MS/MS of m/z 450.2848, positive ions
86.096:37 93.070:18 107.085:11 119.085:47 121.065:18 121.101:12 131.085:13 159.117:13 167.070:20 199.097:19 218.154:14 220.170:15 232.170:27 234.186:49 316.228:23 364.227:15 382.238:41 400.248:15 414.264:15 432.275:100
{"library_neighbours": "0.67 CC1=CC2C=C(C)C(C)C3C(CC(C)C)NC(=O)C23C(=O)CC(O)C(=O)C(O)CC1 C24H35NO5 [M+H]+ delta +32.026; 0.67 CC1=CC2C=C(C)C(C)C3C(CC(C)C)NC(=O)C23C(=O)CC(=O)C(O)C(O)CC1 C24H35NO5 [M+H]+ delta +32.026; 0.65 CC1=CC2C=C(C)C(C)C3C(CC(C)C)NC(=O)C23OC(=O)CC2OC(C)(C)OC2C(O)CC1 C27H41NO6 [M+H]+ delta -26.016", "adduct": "[M+H]+", "neutral_mass": "449.2777", "candidate_formulas": "C25H39NO6 (-0.5 ppm), C24H34F3N5 (+2.0 ppm), C16H38F3N7O2S (+3.4 ppm), C26H35N5O2 (-3.5 ppm), C19H40F4N3O2P (-4.2 ppm); 26 CHNOPSFCl formulas within 5 ppm", "formula": "C25H39NO6", "fragments": "432.275 C25H38NO5+, 382.238 C24H32NO3+, 234.186 C15H24NO+, 119.085 C9H11+, 86.096 C5H12N+", "neutral_losses": "H2O (water) to 432.275", "np_class": "Alkaloids > Pseudoalkaloids", "groups": "ester, lactam, alcohol, methoxy", "smiles": "COC(=O)C=CC(O)C(O)CCC(C)=CC1C=C(C)C(C)C2C(CC(C)C)NC(=O)C12O", "name": "Amiaspochalasin I", "main_genus": "Aspergillus", "instrument": "Orbitrap ID-X", "collision_energy": "NCE 20/30/60 merged"}
